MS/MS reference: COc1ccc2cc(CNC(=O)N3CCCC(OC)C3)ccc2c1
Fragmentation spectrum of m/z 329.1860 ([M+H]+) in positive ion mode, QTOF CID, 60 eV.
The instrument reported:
TALL [>30%]: [128.062 [C10H8+],171.081 [C12H11O+]]
MEDIUM [5-30%]: [156.057 [C11H8O+],84.081 [C5H10N+],141.070 [C11H9+]]
SHORT [<5%]: [127.054 [C10H7+],115.055 [C9H7+]]
Collision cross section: 262.6
